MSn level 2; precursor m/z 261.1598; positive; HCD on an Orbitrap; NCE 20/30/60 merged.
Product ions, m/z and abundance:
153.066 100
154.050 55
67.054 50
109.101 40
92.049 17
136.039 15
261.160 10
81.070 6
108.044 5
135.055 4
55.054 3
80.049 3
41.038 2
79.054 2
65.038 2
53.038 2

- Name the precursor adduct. [M+H]+
- Molecular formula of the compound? C15H20N2O2
- Write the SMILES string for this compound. Cn1ccc(=O)c(C(=O)NC2CCCC3(CC3)C2)c1
